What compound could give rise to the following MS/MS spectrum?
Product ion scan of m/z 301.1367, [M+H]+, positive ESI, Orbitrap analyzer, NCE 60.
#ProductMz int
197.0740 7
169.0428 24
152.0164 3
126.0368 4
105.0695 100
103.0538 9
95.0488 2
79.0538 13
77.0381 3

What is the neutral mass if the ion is [M+H]+? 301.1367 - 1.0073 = 300.1294 Da.
For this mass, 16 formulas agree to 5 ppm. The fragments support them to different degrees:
C16H22ClFO2 +0.6 ppm, 96%
C17H20N2OS -0.7 ppm, 100%
C14H21FN2O2S -4.5 ppm, 100%
Equal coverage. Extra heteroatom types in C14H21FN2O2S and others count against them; C17H20N2OS stands (-0.7 ppm, RDBE 9).
MS2 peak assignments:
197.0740 C9H13N2OS+, loss of C8H8
169.0428 C7H9N2OS+, loss of C10H12
105.0695 C8H9+, loss of C9H12N2OS
103.0538 C8H7+, loss of C9H14N2OS
79.0538 C6H7+, loss of C11H14N2OS
Fragment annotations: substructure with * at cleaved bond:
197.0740 *n1c2c(c(SCC)nc1=O)CCC2
169.0428 *Sc1nc(=O)n(*)c2c1CCC2
105.0695 *CCc1ccccc1
103.0538 *CCc1ccccc1
The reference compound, CCSc1nc(=O)n(CCc2ccccc2)c2c1CCC2, has the formula C17H20N2OS.
